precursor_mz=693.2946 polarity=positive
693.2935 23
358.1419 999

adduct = [2M+Na]+
neutral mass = 335.1521
formula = C21H21NO3
fragments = 358.1419 C21H21NNaO3+
instrument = Bruker timsTOF Pro 2
collision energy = 20/40/60 eV combined
ccs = 269.6
